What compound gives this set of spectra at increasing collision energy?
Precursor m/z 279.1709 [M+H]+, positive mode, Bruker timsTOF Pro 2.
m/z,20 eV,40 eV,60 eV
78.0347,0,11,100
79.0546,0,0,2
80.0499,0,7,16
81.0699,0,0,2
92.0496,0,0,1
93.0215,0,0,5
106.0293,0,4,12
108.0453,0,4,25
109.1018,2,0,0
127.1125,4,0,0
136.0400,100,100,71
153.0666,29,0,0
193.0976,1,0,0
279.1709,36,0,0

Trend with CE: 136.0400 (C7H6NO2+) dominant early, 78.0347 (C5H4N+) dominant late.
1. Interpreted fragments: 153.0666 C7H9N2O2+, 136.0400 C7H6NO2+, 108.0453 C6H6NO+, 106.0293 C6H4NO+, 80.0499 C5H6N+, 78.0347 C5H4N+
2. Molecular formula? C15H22N2O3
3. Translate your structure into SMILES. CCC(NC(=O)c1cccnc1OC)C1CCOCC1
